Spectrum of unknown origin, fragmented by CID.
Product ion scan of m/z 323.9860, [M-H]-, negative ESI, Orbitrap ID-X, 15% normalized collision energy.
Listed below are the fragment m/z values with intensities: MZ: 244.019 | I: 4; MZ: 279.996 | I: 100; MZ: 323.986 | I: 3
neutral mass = 324.9942
precursor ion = C11H12Cl2NO4S-
fragments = 279.996 C10H12Cl2NO2S-; 244.019 C10H11ClNO2S-
neutral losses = CO2 (carbon dioxide) to 279.996
formula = C11H13Cl2NO4S
rdbe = 5
groups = carboxylic acid, sulfonamide, benzene ring, aryl chloride
smiles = CC(C)CNS(=O)(=O)c1cc(C(=O)O)c(Cl)cc1Cl
